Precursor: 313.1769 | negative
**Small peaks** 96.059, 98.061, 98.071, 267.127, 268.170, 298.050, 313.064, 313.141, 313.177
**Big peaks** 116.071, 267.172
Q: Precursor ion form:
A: [M+HCOO]-
Q: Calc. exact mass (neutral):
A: 268.1787
Q: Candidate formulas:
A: C14H24N2O3 (0.0 ppm), C9H25ClN6O (+3.2 ppm), C11H25FN2O4 (-4.2 ppm), C7H21FN8O2 (+5.8 ppm); 10 CHNOPSFCl formulas within 10 ppm
Q: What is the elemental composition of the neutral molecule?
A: C14H24N2O3
Q: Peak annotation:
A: 267.172 C14H23N2O3-; 116.071 C5H10NO2-
Q: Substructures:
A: alcohol; urea; pyrrolidine
Q: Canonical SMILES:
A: O=C(NC(C1CCC1)C1CC1)N1CC(O)CC1CO
Q: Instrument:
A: Bruker timsTOF Pro 2
Q: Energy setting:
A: 20 eV
Q: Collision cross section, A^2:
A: 174.2
